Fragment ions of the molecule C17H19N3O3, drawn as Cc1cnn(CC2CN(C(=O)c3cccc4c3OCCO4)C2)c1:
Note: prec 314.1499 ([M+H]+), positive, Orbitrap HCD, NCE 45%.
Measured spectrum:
pic 163.0388 / 100.0; pic 153.1021 / 40.5; pic 232.0968 / 7.8; pic 314.1500 / 6.3; pic 258.1236 / 6.3; pic 95.0603 / 6.1; pic 135.0916 / 5.6; pic 123.0917 / 3.2
